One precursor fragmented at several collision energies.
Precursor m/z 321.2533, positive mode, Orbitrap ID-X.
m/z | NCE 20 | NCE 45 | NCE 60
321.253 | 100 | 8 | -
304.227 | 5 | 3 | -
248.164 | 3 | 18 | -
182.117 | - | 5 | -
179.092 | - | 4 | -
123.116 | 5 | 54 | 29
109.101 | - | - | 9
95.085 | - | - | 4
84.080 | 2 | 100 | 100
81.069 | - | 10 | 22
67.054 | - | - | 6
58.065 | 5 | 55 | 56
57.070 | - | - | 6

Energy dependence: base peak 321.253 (C19H33N2O2+) at low CE -> 84.080 (C5H10N+) at high CE.
adduct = [M+H]+
fragments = 248.164 C15H22NO2+, 123.116 C9H15+, 84.080 C5H10N+, 81.069 C6H9+, 58.065 C3H8N+
formula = C19H32N2O2
smiles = CC1(C)CC(NC(=O)C2CC3CCCC(C2)C3=O)CC(C)(C)N1
name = 9-oxo-N-(2,2,6,6-tetramethyl-4-piperidinyl)bicyclo[3.3.1]nonane-3-carboxamide
